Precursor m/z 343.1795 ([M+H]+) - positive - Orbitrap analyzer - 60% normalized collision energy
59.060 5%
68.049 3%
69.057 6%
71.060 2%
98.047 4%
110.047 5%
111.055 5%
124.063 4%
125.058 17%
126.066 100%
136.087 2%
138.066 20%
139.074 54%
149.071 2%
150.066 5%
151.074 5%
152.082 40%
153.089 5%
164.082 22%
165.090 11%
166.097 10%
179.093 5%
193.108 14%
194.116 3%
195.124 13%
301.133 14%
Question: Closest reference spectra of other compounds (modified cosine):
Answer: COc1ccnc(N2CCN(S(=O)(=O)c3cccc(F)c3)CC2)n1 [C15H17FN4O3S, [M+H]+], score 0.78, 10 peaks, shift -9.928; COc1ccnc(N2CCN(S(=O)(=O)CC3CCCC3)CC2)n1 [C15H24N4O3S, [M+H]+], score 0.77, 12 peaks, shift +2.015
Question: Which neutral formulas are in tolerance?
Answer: C15H26N4O3S (-1.0 ppm), C23H22N2O (-2.9 ppm), C16H27N2O4P (+4.0 ppm); 21 CHNOPSFCl formulas within 5 ppm
Question: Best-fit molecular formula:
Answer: C15H26N4O3S
Question: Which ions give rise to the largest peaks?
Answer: 164.082 C8H10N3O+; 152.082 C7H10N3O+; 139.074 C6H9N3O+; 138.066 C6H8N3O+; 125.058 C5H7N3O+
Question: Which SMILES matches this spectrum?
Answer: CCCOc1cc(N2CCN(S(=O)(=O)CCC)CC2)nc(C)n1
